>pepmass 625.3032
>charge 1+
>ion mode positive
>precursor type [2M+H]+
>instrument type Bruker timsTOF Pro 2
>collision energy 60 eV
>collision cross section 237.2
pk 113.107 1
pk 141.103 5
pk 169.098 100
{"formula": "C18H20N2O3", "fragments": "169.098 C8H13N2O2+; 141.103 C7H13N2O+", "smiles": "CCN1CCN(CCOc2ccc3ccccc3c2)C(=O)C1=O"}
